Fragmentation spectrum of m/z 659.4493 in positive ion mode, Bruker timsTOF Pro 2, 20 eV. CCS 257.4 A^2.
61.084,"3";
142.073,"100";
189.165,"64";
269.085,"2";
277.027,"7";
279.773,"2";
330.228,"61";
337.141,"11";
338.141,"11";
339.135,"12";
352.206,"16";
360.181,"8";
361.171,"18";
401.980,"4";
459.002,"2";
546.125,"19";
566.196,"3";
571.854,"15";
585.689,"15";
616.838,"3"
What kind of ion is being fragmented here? [2M+H]+
MolecularFormula: C18H27N5O
Structure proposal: CC(C)Cc1ccc(C(NC(=O)Nc2ncn(C)n2)C(C)C)cc1
